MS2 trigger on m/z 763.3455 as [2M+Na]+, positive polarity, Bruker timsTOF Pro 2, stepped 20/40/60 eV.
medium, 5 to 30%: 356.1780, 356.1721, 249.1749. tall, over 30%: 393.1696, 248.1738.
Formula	C15H26N6O3S
Fragments	248.1738 C12H23N3NaO+
Smiles	Cn1nncc1S(=O)(=O)N1CCN(CC(=O)N2CCCCCC2)CC1
